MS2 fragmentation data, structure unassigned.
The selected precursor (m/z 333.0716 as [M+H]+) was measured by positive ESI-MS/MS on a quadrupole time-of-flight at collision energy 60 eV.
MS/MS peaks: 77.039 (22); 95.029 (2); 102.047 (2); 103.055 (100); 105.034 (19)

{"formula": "C16H13FN2O3S", "smiles": "O=S(=O)(NCc1ncc(-c2ccccc2)o1)c1ccccc1F"}
